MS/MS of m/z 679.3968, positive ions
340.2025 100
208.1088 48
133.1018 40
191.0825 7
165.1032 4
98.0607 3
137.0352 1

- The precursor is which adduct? [2M+H]+
- What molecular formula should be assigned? C20H25N3O2
- how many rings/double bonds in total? 10
- 2D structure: Cc1c(C)cccc1C(C)NC(=O)c1c[nH]c(C(=O)N2CCCC2)c1
- Instrument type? Bruker timsTOF Pro 2
- Energy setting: stepped 20/40/60 eV
- CCS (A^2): 262.5
